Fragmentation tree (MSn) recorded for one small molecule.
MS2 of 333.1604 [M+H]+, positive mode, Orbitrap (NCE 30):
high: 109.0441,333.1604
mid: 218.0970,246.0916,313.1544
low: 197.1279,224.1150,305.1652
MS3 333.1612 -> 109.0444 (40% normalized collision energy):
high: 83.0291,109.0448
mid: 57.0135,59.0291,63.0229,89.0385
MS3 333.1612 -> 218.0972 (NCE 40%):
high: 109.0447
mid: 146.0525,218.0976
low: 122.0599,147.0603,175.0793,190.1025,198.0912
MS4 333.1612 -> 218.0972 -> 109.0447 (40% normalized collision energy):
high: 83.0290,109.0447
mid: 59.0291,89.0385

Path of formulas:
C18H22FN2O3+ -(C11H16N2O3)-> C7H6F+
C18H22FN2O3+ -(C5H9NO2)-> C13H13FNO+ -(C6H7NO)-> C7H6F+
Which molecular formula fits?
C18H21FN2O3
Give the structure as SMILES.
Cc1cc(=O)c(OCc2ccccc2F)cn1CC(=O)NC(C)C
